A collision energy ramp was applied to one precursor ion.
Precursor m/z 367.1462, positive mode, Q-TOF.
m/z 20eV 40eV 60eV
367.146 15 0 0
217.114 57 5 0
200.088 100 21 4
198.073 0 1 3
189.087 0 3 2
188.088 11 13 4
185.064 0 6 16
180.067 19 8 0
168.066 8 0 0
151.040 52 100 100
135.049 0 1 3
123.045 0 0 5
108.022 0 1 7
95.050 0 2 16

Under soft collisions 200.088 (C13H11FN+) leads; under hard collisions 151.040 (C8H7O3+) leads.
- Which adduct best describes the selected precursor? [M+H]+
- Write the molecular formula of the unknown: C21H19FN2O3
- Give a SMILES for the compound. O=C(c1ccc(OC)cc1O)N1CC=C(c2c[nH]c3cc(F)ccc23)CC1
